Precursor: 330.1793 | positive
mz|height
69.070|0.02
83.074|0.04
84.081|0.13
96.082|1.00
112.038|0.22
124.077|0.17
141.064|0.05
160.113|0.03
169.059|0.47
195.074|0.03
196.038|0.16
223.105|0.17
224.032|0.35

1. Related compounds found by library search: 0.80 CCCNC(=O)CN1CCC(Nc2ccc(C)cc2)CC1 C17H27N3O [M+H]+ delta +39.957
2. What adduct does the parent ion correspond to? [M+H]+
3. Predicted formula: C16H22F3N3O
4. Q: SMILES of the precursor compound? N1(CC(=O)NCC(F)(F)F)CCC(Nc2ccc(C)cc2)CC1
5. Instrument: Bruker timsTOF Pro 2
6. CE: 40 eV
7. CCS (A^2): 176.3
